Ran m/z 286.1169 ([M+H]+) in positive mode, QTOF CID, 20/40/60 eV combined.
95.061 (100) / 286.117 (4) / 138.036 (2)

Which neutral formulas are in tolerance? C8H20N3O6P (+2.3 ppm), C13H14F3N3O (+2.5 ppm), C10H16ClN7O (-3.0 ppm), C15H15N3O3 (-6.0 ppm), C6H11F4N9 (+8.0 ppm); 29 CHNOPSFCl formulas within 10 ppm. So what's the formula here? C13H14F3N3O. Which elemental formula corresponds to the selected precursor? C13H15F3N3O+. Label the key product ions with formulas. 95.061 C5H7N2+. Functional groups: aniline nitrogen; benzene ring; imidazole; aryl fluoride. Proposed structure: Cn1ccnc1CNc1ccc(F)cc1OCC(F)F. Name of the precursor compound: 2-(2,2-difluoroethoxy)-4-fluoro-N-[(1-methyl-1H-imidazol-2-yl)methyl]aniline.
